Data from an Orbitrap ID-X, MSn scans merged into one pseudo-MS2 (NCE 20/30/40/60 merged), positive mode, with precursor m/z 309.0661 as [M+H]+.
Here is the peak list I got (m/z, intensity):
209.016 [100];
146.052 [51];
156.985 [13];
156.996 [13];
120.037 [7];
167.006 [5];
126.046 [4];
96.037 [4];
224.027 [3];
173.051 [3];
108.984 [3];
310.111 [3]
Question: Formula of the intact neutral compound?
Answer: C12H10ClFN6O
Question: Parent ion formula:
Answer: C12H11ClFN6O+
Question: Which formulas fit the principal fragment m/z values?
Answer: 209.016 C11H7ClFO+; 167.006 C9H5ClF+; 146.052 C10H7F+
Question: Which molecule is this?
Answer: N~1~-{[5-(3-chloro-4-fluorophenyl)furan-2-yl]methyl}-1H-tetrazole-1,5-diamine
Question: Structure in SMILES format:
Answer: Nc1nnnn1NCc1ccc(-c2ccc(F)c(Cl)c2)o1
